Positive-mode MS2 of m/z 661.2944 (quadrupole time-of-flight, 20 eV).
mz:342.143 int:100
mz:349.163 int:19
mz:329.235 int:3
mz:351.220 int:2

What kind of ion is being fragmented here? [2M+Na]+. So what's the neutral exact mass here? 319.1532. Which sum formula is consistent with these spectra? C16H21N3O4. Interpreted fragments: 342.143 C16H21N3NaO4+. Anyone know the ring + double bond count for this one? 8.
